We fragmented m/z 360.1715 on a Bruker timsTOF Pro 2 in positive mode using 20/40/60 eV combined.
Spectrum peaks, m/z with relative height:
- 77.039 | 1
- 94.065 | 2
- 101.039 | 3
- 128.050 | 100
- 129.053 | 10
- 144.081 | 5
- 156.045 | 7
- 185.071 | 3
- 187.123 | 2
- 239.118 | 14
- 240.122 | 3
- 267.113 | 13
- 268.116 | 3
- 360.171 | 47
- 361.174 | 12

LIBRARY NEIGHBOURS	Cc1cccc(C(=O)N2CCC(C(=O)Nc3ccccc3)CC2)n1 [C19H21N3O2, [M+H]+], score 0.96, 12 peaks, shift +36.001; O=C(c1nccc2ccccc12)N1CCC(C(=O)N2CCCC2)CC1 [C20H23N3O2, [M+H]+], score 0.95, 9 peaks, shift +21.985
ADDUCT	[M+H]+
CANDIDATE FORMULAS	C22H21N3O2 (+2.4 ppm), C12H28ClFN5O2P (-3.0 ppm), C14H28F2NO5P (-8.6 ppm); 66 CHNOPSFCl formulas within 10 ppm
FORMULA	C22H21N3O2
FRAGMENTS	267.113 C16H15N2O2+, 239.118 C15H15N2O+, 185.071 C11H9N2O+, 156.045 C10H6NO+, 144.081 C10H10N+, 128.050 C9H6N+
SMILES	O=C(Nc1ccccc1)C1CCN(C(=O)c2ccc3ccccc3n2)CC1
